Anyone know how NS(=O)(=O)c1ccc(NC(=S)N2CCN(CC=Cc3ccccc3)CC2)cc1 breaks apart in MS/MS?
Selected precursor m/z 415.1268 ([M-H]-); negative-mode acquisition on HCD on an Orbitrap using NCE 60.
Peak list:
57.9753 -> I=100 (CNS-)
79.9808 -> I=6 (H2NO2S-)
117.0455 -> I=19
123.0144 -> I=30 (C6H5NS-)
134.0067 -> I=8 (C7H4NS-)
149.0175 -> I=19 (C7H5N2S-)
171.0229 -> I=6 (C6H7N2O2S-)
181.0073 -> I=17
186.9762 -> I=11
196.0180 -> I=22
197.9683 -> I=29 (C7H4NO2S2-)
212.9792 -> I=14 (C7H5N2O2S2-)
